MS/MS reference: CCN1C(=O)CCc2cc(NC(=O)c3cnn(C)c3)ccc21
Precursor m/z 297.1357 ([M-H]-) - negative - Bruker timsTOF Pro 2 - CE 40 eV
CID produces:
ions = [(81.0466,19,"C4H5N2-"),(160.0640,100,"C9H8N2O-"),(171.0558,2,"C10H7N2O-"),(187.0508,6,"C10H7N2O2-"),(189.1033,13,"C11H13N2O-"),(239.0960,4),(240.1005,4),(267.0869,7,"C14H11N4O2-"),(268.0958,8,"C14H12N4O2-")]
Collision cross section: 180.3
